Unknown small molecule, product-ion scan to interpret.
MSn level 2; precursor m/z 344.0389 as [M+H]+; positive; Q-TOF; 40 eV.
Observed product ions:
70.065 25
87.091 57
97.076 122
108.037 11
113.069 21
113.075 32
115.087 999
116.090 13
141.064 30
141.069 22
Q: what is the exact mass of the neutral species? 343.0332. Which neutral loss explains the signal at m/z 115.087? C8H5BrFNO. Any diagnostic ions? 70.065 = pyrrolinium (proline/pyrrolidine immonium). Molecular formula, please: C13H15BrFN3O2. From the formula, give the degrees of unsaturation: 7. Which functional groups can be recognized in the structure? lactam; urea; benzene ring; aryl fluoride; aryl bromide. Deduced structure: CN1CCC(NC(=O)NCc2cc(F)cc(Br)c2)C1=O.
